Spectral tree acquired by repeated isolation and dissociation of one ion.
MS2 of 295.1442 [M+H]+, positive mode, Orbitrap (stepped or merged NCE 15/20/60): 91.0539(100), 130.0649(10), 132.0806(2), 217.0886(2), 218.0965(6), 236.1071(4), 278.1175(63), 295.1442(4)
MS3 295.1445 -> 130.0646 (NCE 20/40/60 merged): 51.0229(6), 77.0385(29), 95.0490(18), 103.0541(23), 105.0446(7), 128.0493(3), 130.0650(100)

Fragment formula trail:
C18H19N2O2+ -(C9H11NO2)-> C9H8N+
{"formula": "C18H18N2O2", "name": "L-Tryptophan benzyl ester", "smiles": "NC(Cc1c[nH]c2ccccc12)C(=O)OCc1ccccc1"}
